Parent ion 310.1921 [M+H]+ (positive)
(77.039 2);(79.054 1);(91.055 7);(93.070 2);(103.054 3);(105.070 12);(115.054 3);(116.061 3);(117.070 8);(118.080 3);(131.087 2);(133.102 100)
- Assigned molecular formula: C19H23N3O
- Substructures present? nitrile, benzene ring
- Propose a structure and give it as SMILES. CCc1nn(Cc2c(C)cc(C)cc2C)c(=O)c(C#N)c1CC
- Identify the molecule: 5,6-diethyl-3-oxo-2-[(2,4,6-trimethylphenyl)methyl]-2,3-dihydropyridazine-4-carbonitrile
- Which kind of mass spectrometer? Bruker timsTOF Pro 2
- Collision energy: stepped 20/40/60 eV
- CCS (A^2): 261.5
